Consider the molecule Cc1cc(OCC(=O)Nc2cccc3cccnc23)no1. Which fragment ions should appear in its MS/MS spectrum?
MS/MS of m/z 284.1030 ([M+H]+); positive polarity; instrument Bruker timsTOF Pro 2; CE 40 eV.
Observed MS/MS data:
|m/z|интенсивность (%)|отнесение|
|---|---|---|
|129.057|4|C9H7N+|
|130.065|5|C9H8N+|
|142.064|7||
|143.063|2||
|155.061|30|C10H7N2+|
|157.077|77|C10H9N2+|
|167.061|7|C11H7N2+|
|185.072|100|C11H9N2O+|
CCS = 161.0
